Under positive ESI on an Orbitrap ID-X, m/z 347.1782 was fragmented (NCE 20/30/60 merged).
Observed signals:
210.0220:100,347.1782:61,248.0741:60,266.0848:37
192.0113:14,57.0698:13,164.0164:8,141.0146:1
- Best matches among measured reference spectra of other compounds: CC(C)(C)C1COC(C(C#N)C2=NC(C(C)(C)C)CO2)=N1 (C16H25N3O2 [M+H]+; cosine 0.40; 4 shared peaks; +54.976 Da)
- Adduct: [M+H]+
- Provide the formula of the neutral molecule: C19H26N2O2S
- Annotated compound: 3-(AZEPANE-1-CARBONYL)-2-METHYL-5-(2-METHYLPROPYL)-4H,5H-THIENO[3,2-C]PYRIDIN-4-ONE
- Top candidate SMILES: Cc1sc2ccn(CC(C)C)c(=O)c2c1C(=O)N1CCCCCC1
